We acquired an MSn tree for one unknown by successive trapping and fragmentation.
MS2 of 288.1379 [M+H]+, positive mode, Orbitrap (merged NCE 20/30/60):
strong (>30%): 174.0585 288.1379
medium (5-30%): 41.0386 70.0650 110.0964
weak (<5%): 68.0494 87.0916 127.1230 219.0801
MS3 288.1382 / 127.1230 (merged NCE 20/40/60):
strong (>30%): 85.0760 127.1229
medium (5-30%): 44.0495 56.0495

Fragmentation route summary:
C12H22N3O3S+, minus C5H7NO3S gives C7H15N2+
FORMULA	C12H21N3O3S
SMILES	C1CCN(S(=O)(=O)C2CC2)C1C(=O)N1CCNCC1
NAME	1-[1-(cyclopropanesulfonyl)pyrrolidine-2-carbonyl]piperazine
